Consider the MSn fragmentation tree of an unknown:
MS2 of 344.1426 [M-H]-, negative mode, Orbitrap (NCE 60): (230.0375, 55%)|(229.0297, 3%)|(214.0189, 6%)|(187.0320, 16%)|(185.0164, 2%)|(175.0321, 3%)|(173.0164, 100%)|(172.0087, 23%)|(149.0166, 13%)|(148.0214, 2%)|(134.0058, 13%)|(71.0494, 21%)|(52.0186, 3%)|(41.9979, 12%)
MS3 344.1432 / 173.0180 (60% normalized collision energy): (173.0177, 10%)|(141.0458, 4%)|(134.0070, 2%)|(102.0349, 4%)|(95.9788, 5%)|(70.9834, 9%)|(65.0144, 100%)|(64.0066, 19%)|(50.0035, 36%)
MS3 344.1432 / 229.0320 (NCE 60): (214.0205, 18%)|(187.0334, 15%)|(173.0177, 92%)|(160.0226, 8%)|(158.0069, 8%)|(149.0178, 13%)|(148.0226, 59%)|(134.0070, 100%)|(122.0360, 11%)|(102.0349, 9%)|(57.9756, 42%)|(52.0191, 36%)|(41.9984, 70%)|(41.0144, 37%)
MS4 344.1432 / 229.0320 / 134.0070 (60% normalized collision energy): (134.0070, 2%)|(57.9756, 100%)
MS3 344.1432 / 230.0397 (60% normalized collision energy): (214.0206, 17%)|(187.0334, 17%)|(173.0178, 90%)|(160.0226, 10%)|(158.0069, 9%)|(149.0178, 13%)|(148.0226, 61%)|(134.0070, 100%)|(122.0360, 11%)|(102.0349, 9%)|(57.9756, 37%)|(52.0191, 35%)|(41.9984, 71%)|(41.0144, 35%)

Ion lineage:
C18H22N3O2S-, minus C9H17NO2 gives C9H5N2S-
C18H22N3O2S-, minus C7H14O gives C11H8N3OS-
Formula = C18H23N3O2S
Smiles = CCCCOCCCN1CC(=O)C(c2nc3ccccc3s2)=C1N
Name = (Chimeric precursor selection)
